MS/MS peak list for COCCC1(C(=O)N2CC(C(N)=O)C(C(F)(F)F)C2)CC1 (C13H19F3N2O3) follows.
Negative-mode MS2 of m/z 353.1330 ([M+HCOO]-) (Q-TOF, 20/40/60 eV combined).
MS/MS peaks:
78.035:7 92.016:12 110.062:20 121.043:6 132.032:4 247.109:94 267.115:37 287.120:100
Collision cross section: 173.2
